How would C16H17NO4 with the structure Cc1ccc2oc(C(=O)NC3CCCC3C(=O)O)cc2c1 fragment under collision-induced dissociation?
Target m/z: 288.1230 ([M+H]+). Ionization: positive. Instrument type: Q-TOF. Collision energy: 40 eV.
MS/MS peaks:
> 30 %: 95.049 [C6H7O+]
5–30 %: 67.054 [C5H7+] 103.055 [C8H7+] 159.045 [C10H7O2+]
≤ 5 %: 65.039 [C5H5+] 176.072 [C10H10NO2+]
Collision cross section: 167.3
